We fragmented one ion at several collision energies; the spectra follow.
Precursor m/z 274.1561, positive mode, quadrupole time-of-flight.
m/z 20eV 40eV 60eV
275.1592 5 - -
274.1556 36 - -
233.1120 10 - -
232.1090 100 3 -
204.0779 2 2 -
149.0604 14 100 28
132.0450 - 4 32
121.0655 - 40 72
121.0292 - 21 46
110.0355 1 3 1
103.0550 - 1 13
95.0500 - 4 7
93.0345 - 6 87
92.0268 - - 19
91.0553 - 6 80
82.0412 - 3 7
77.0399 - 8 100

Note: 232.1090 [C12H14N3O2+] is the top peak at low CE, replaced by 77.0399 [C6H5+] once the energy is high.
{"adduct": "[M+H]+", "formula": "C15H19N3O2", "smiles": "CCOc1cccc(C(=O)Nc2cnn(C(C)C)c2)c1", "name": "3-ethoxy-N-[1-(propan-2-yl)-1H-pyrazol-4-yl]benzamide"}
